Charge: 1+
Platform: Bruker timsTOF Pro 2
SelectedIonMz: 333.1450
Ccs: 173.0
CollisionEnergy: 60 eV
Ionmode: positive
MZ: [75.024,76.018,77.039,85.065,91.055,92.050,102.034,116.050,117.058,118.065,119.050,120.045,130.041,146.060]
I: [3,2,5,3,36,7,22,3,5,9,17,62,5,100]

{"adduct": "[M+H]+", "diagnostic_ions": "77.039 = phenyl", "formula": "C17H20N2O5", "smiles": "CC(Oc1ccccc1C#N)C(=O)N(CC(=O)O)C1CCOCC1"}
